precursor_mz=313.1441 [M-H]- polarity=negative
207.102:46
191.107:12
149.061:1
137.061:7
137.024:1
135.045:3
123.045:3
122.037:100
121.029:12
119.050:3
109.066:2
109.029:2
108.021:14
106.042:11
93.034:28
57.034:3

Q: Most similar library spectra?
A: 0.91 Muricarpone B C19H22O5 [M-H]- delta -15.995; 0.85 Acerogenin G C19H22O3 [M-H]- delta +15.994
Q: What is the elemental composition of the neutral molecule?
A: C19H22O4
Q: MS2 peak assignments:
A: 207.102 C12H15O3-, 122.037 C7H6O2-, 121.029 C7H5O2-, 108.021 C6H4O2-, 93.034 C6H5O-
Q: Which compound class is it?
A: Linear diarylheptanoids
Q: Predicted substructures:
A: ketone; phenol; benzene ring
Q: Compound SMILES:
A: O=C(CCCCc1ccc(O)cc1)CCc1ccc(O)c(O)c1
Q: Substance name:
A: 1-(3,4-dihydroxyphenyl)-7-(4-hydroxyphenyl)heptan-3-one
Q: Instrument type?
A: Orbitrap ID-X
Q: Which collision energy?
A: NCE 60
